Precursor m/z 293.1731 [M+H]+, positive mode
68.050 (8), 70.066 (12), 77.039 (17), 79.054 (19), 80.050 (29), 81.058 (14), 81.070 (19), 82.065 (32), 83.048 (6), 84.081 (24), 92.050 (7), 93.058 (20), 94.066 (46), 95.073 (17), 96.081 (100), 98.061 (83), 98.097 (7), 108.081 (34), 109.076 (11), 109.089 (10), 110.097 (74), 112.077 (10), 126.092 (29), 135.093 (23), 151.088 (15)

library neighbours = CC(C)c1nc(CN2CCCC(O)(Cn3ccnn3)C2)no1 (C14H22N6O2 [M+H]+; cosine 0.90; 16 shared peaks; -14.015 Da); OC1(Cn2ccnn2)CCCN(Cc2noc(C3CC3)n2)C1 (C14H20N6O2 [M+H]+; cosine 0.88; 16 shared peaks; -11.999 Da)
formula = C13H20N6O2
diagnostic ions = 84.081 = tetrahydropyridinium (piperidine type)
groups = alcohol; tertiary amine; piperidine
smiles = CCc1nc(CN2CCCC(O)(Cn3ccnn3)C2)no1
instrument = Bruker timsTOF Pro 2
collision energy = 60 eV
ccs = 164.4
